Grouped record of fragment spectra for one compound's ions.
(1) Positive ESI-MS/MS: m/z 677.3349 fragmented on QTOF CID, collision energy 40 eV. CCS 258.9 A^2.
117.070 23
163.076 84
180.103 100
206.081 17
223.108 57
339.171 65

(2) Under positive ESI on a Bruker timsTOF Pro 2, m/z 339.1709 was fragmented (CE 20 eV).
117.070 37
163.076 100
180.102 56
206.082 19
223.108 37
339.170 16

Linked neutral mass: 338.1638 from 677.3349 as [2M+H]+; 338.1636 from 339.1709 as [M+H]+
Question: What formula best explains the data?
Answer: C20H22N2O3
Question: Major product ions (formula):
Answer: from the [2M+H]+ precursor, 339.171 C20H23N2O3+, 223.108 C11H15N2O3+, 180.103 C10H14NO2+, 163.076 C10H11O2+, 117.070 C9H9+
Question: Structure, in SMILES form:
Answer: O=C(NCCc1ccc2c(c1)OCCO2)NC1CCc2ccccc21
